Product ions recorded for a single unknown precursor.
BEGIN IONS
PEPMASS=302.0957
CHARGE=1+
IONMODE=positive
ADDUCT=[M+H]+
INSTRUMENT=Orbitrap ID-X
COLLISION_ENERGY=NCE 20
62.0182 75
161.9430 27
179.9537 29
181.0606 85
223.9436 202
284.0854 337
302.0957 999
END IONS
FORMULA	C15H15N3O2S
SMILES	CSc1ccccc1NC(=O)c1cc2c(nn1)CCOC2
